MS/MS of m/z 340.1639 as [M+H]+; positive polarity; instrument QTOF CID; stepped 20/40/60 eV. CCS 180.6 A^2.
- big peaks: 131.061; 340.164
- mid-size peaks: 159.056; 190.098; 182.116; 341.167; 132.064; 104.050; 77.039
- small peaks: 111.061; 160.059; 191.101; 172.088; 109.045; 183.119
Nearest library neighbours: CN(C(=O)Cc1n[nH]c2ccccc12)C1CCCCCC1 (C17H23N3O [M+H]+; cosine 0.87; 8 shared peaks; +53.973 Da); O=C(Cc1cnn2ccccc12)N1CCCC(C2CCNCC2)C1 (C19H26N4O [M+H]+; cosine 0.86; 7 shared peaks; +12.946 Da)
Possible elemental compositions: C12H26FN5OS2 (+1.0 ppm), C17H20F3N3O (+2.3 ppm), C17H26ClN3S (+8.9 ppm); 42 CHNOPSFCl formulas within 10 ppm
Write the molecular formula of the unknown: C17H20F3N3O
Predicted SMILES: CN(C(=O)Cc1n[nH]c2ccccc12)C1CCC(C(F)(F)F)CC1
